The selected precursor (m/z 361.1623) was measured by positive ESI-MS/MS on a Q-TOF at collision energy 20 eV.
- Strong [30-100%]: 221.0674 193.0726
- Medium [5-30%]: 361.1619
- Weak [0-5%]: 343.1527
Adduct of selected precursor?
[M+H]+
Possible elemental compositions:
C14H29ClO8 (-0.2 ppm), C9H26ClN8O3P (-1.0 ppm), C16H20N6O4 (+1.2 ppm), C14H28ClF2N2O2P (+1.5 ppm), C13H24N6O4S (-8.2 ppm); 81 CHNOPSFCl formulas within 10 ppm
Empirical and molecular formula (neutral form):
C16H20N6O4
Which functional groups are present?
amide; lactam; imidazole; pyrimidine
Proposed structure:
Cn1cnc2c1c(=O)n(CC(=O)NC1CCN(C3CC3)C1=O)c(=O)n2C
